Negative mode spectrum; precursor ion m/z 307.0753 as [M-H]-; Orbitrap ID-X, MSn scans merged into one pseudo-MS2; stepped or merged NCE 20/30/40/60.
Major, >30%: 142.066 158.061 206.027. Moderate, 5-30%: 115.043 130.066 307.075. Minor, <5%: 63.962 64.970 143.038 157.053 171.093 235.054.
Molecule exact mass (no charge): 308.0831
MolecularFormula: C14H16N2O4S
Fragment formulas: 235.054 C11H11N2O2S-, 206.027 C10H8NO2S-, 142.066 C10H8N-, 130.066 C9H8N-, 63.962 O2S-
Enter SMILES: O=C(O)C(C)N(C)S(=O)(=O)c1cc(C)cc2cccnc12
